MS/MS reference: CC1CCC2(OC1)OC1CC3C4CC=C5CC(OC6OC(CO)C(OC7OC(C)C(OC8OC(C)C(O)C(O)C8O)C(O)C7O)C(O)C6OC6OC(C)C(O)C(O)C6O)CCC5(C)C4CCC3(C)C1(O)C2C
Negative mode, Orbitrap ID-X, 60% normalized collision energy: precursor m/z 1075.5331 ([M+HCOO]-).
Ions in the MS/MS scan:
59.0134 25
71.0134 60
73.0291 43
85.0291 100
87.0085 22
89.0241 37
101.0240 34
113.0239 34
